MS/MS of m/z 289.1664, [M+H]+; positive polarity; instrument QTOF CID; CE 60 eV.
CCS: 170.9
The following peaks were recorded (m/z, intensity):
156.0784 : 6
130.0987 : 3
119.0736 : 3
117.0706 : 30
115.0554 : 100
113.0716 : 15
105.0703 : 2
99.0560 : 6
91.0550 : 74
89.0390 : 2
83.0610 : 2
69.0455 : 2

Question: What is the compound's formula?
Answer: C15H20N4O2
Question: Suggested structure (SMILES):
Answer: CNC(=O)NC1CN(C(=O)NC2CC2c2ccccc2)C1
